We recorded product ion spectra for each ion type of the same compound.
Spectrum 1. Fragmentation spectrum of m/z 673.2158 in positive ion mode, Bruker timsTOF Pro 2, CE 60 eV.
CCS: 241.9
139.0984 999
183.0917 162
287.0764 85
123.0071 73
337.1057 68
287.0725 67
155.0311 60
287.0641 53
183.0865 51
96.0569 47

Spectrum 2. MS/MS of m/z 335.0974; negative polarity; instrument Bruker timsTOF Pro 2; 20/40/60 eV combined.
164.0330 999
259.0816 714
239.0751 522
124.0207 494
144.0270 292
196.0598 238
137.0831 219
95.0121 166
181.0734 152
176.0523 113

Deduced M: 336.1043 from 673.2158 as [2M+H]+, 336.1047 from 335.0974 as [M-H]-.
{"formula": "C12H15F3N4O4", "fragments": "from the [M-H]- precursor, 259.0816 C10H10F3N4O-; 239.0751 C10H9F2N4O-; 196.0598 C7H9F3NO2-; 164.0330 C6H5F3NO-; 144.0270 C6H4F2NO-", "smiles": "COC(CC(=O)N1Cc2nnc(C)n2CC1C(=O)O)C(F)(F)F", "name": "3-methyl-7-(4,4,4-trifluoro-3-methoxybutanoyl)-5H,6H,7H,8H-[1,2,4]triazolo[4,3-a]pyrazine-6-carboxylic acid"}
